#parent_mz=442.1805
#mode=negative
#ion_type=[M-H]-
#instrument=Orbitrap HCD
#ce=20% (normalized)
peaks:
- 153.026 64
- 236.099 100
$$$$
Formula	C21H23F2N7O2
Groups	tertiary amine, urea, benzene ring, piperazine, aryl fluoride
Smiles	CCOc1ccccc1NC(=O)N1CCN(Cc2nnnn2-c2ccc(F)c(F)c2)CC1
